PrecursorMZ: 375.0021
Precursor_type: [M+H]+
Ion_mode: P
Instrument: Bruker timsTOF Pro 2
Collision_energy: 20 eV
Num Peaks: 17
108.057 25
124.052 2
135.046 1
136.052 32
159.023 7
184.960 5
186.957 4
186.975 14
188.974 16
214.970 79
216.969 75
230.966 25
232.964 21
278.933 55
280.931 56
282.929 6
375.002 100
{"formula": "C13H15BrN2O4S", "smiles": "CCc1nccn1S(=O)(=O)c1cc(OC)c(Br)cc1OC"}
